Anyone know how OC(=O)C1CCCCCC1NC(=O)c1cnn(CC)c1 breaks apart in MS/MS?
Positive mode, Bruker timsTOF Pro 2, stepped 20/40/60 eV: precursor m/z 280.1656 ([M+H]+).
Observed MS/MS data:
over 30%: [95.025 [C4H3N2O+], 123.056 [C6H7N2O+], 262.155 [C14H20N3O2+]]
5 to 30%: [95.086 [C7H11+], 123.081 [C8H11O+], 140.108 [C8H14NO+], 141.066, 280.165 [C14H22N3O3+]]
up to 5%: [67.055 [C5H7+], 140.082 [C6H10N3O+]]
